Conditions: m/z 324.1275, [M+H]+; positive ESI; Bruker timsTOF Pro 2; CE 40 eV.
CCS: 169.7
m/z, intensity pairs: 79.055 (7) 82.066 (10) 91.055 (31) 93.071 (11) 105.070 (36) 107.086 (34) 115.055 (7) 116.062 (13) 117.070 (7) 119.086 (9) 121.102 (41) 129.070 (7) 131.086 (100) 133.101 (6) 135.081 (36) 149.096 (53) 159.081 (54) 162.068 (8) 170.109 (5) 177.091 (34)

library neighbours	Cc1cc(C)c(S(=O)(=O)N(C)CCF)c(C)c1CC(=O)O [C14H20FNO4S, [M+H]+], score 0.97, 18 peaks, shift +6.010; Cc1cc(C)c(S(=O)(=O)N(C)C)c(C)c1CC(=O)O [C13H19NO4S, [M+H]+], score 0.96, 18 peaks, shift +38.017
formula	C16H21NO4S
fragments	177.091 C11H13O2+; 159.081 C11H11O+; 149.096 C10H13O+; 135.081 C9H11O+; 131.086 C10H11+; 121.102 C9H13+; 116.062 C9H8+; 91.055 C7H7+
name	2-{3-[(but-2-yn-1-yl)(methyl)sulfamoyl]-2,4,6-trimethylphenyl}acetic acid
smiles	O=C(O)Cc1c(C)cc(C)c(S(=O)(=O)N(C)CC#CC)c1C
